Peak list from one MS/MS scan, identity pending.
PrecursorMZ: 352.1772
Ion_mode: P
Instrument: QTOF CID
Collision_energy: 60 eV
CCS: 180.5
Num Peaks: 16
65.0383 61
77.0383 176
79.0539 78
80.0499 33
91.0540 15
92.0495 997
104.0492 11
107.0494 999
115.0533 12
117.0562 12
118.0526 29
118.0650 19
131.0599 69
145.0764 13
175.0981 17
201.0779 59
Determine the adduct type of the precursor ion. [M+H]+
MONOISOTOPIC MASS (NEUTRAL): 351.1695
What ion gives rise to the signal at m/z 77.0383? C6H5+
Best-fit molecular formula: C19H21N5O2
Predicted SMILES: n1c(NC(=O)NC(C)Cc2cccc(O)c2)ccn1Cc1ccccn1
